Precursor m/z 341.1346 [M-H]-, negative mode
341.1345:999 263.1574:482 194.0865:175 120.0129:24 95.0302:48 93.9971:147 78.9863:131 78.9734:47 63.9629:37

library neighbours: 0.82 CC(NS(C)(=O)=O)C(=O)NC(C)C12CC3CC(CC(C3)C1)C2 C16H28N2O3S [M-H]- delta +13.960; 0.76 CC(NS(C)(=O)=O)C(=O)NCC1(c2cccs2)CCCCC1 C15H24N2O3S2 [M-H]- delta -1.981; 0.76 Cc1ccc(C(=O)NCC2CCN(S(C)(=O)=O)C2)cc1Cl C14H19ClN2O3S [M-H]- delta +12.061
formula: C16H23FN2O3S
rdbe: 6
smiles: CC(NS(C)(=O)=O)C(=O)NC(c1cccc(F)c1)C1CCCC1
instrument: Bruker timsTOF Pro 2
collision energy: stepped 20/40/60 eV
ccs: 180.3
